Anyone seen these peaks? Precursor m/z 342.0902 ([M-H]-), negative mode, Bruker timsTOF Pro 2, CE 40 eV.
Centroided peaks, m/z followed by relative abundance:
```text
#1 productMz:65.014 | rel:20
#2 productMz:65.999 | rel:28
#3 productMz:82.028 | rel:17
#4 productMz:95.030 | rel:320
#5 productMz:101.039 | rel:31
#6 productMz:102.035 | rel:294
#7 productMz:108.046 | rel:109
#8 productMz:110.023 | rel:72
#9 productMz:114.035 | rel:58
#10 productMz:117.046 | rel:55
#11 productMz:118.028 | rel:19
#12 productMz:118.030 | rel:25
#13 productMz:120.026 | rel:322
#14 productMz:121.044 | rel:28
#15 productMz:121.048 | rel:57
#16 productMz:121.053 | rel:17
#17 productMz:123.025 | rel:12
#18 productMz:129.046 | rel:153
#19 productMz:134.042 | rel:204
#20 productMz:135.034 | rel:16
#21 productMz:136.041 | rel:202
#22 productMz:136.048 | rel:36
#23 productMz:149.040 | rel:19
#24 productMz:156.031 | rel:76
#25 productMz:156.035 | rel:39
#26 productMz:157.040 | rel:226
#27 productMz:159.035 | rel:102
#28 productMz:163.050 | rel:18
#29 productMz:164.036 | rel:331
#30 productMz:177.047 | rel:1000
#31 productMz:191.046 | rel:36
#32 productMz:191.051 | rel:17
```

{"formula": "C17H14FN3O4", "name": "N-[3-(2-fluorophenyl)-1,2-oxazol-5-yl]-2-[(furan-3-yl)formamido]propanamide", "smiles": "CC(NC(=O)c1ccoc1)C(=O)Nc1cc(-c2ccccc2F)no1"}
